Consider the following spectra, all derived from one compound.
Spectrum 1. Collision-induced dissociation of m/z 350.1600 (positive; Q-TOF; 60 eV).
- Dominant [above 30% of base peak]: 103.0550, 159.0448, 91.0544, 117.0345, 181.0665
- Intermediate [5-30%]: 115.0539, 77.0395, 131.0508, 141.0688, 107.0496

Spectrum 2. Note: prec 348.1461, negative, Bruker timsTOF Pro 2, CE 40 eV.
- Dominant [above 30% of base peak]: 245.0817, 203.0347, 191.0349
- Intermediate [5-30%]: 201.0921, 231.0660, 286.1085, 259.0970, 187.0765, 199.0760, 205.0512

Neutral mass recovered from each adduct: 349.1527 from 350.1600 as [M+H]+; 349.1534 from 348.1461 as [M-H]-.
Which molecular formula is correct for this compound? C18H23NO6. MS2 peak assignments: from the [M-H]- precursor, 286.1085 C16H16NO4-, 245.0817 C14H13O4-, 231.0660 C13H11O4-, 201.0921 C13H13O2-, 191.0349 C10H7O4-. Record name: 6-(4-hydroxy-6-methoxy-7-methyl-3-oxo-1,3-dihydro-2-benzofuran-5-yl)-N-methoxy-4-methylhex-4-enamide. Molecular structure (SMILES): CONC(=O)CCC(C)=CCc1c(O)c2c(c(C)c1OC)COC2=O.
